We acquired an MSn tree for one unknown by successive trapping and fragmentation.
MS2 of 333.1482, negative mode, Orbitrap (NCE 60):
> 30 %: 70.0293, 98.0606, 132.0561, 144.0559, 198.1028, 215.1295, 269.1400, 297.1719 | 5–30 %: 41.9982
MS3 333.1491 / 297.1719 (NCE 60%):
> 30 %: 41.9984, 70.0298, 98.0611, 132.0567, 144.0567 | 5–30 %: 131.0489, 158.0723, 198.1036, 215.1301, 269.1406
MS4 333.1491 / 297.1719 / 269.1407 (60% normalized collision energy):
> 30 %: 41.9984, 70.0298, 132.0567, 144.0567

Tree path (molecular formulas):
C17H22ClN4O-, minus ClH gives C17H21N4O-, minus C2H4 gives C15H17N4O-
Precursor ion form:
[M+Cl]-
Formula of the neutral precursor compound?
C17H22N4O
Canonical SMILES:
O=C(NC1CCN(c2nc3ccccc3[nH]2)CC1)C1CCC1
